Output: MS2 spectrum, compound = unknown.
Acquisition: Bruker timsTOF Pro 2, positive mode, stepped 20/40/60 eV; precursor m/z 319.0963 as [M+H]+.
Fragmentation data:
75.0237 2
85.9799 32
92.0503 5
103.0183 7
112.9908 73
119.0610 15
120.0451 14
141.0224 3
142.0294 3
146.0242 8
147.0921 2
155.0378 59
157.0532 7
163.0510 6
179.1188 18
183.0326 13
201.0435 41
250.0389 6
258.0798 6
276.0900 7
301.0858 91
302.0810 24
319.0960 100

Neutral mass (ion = [M+H]+): 319.0963 - 1.0073 = 318.0890 Da.
Of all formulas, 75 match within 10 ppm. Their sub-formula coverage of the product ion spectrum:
C11H16FN4O4P -0.9 ppm, 94%
C12H16ClFN4O3 -1.5 ppm, 91%
C15H15ClN4O2 +2.1 ppm, 95%
C14H15N4O3P +2.7 ppm, 95%
C13H20ClN2O3P -3.1 ppm, 92%
On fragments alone C15H15ClN4O2 and C14H15N4O3P are a draw. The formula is C15H15ClN4O2 (+2.1 ppm, RDBE 10).
Fragment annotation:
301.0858 C15H14ClN4O+, loss of water (H2O)
155.0378 C7H8ClN2+, loss of C8H8N2O2
120.0451 C7H6NO+, loss of C8H10ClN3O
119.0610 C7H7N2+, loss of C8H9ClN2O2
112.9908 C4H2ClN2+, loss of C11H14N2O2
Hence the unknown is O=C(N)c1ccc(NC(=O)c2nc(C(C)C)ncc2Cl)cc1, corresponding to C15H15ClN4O2.
